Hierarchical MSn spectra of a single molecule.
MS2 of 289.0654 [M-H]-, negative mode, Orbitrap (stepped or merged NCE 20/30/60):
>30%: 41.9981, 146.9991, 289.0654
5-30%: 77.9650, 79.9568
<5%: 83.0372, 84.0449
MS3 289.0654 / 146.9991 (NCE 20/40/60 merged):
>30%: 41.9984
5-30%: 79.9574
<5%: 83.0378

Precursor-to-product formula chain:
C14H13N2O3S-, minus C10H8N gives C4H5NO3S-
1. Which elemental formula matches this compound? C14H14N2O3S
2. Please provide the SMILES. O=C(NS(=O)(=O)Cc1cccc2cccnc12)C1CC1
